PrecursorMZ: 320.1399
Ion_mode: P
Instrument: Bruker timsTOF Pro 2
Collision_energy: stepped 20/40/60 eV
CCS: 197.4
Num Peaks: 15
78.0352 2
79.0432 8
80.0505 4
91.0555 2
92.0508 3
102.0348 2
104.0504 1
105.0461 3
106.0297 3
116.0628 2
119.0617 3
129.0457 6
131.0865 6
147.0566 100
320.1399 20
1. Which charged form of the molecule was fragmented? [M+H]+
2. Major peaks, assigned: 147.0566 C8H7N2O+, 131.0865 C10H11+, 129.0457 C8H5N2+, 119.0617 C7H7N2+, 80.0505 C5H6N+, 79.0432 C5H5N+
3. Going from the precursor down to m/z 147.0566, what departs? C11H11NO
4. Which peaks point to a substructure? 91.0555 = benzyl/tropylium
5. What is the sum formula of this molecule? C19H17N3O2
6. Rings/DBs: 13
7. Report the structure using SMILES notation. O=C(NCc1ccc2c(c1)CCC2)c1cc(-c2cccnc2)on1
